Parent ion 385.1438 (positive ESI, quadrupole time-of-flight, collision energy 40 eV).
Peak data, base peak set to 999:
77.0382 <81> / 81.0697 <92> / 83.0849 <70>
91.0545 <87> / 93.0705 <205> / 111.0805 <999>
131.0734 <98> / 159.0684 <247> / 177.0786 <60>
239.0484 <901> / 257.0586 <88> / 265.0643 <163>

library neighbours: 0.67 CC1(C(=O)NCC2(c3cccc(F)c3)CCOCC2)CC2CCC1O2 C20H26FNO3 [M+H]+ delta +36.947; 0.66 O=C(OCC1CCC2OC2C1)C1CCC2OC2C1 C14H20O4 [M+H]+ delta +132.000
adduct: [M+H]+
formula: C17H24N2O6S
diagnostic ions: 77.0382 = phenyl
rdbe: 7
groups: carboxylic acid, aniline nitrogen, sulfonamide, benzene ring, morpholine
smiles: CC1CC2(CCO1)CN(c1ccc(S(N)(=O)=O)cc1C(=O)O)CC(C)O2
